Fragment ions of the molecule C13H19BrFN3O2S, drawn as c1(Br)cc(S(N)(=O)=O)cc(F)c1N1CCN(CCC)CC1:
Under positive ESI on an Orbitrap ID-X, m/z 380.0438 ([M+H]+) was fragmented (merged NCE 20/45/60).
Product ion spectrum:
ProductMz:
44.049; 56.049; 70.065; 86.096; 98.096; 135.048; 136.055; 213.966; 214.974; 294.955; 337.997; 380.043
int:
233; 37; 62; 584; 68; 69; 396; 46; 213; 344; 40; 1000
assignment:
C2H6N+; C3H6N+; -; -; -; -; -; -; -; -; -; -
